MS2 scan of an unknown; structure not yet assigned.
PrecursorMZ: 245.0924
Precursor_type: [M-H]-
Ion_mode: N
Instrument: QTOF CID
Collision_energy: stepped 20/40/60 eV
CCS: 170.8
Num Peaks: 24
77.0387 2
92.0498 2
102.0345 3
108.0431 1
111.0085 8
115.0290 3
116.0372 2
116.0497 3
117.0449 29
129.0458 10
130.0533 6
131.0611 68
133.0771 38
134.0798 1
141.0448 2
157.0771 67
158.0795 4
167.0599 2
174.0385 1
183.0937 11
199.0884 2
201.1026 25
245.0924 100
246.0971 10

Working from [M-H]-: M = 245.0924 + 1.0073 = 246.0997 Da.
15 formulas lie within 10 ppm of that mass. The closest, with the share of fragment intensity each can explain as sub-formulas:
C9H18F3O2P +0.1 ppm, 75%
C7H15N6O2P +1.1 ppm, 91%
C13H14N2O3 -3.1 ppm, 94%
C13H17ClF2 +4.0 ppm, 67%
C11H19O4P -9.8 ppm, 79%
m/z 183.0937 fits C13H14N2O3 (as C12H11N2-) and rules out C7H15N6O2P.
With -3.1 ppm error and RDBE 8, C13H14N2O3 fits the fragments better than the alternatives.
What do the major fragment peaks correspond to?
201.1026 C12H13N2O-, loss of carbon dioxide (CO2)
183.0937 C12H11N2-, loss of CH2O3
157.0771 C10H9N2-, loss of C3H4O3
133.0771 C8H9N2-, loss of C5H4O3
131.0611 C8H7N2-, loss of C5H6O3
130.0533 C8H6N2-, loss of C5H7O3
129.0458 C8H5N2-, loss of C5H8O3
117.0449 C7H5N2-, loss of C6H8O3
111.0085 C5H3O3-, loss of C8H10N2
Answer: C13H14N2O3, O=C(O)C1CC1C(=O)N1CCNc2ccccc21
